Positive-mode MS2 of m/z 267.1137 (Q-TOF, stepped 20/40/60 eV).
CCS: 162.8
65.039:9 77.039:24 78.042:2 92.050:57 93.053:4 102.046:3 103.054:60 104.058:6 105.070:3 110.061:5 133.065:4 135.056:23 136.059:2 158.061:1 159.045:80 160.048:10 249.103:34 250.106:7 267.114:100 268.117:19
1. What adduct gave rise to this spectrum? [M+H]+
2. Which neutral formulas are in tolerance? C14H19O3P (-2.8 ppm), C16H14N2O2 (+3.4 ppm), C13H18ClF3 (+5.7 ppm); 20 CHNOPSFCl formulas within 10 ppm
3. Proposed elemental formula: C16H14N2O2
4. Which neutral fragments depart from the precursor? H2O (water) to 249.103
5. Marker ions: 77.039 = phenyl
6. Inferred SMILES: Cc1ccc2oc(C(=O)Nc3cccc(C)n3)cc2c1
